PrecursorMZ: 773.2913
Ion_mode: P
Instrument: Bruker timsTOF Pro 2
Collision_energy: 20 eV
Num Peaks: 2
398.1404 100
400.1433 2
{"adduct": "[2M+Na]+", "neutral_mass": "375.1504", "formula": "C20H25NO4S", "fragments": "398.1404 C20H25NNaO4S+", "rdbe": "9"}
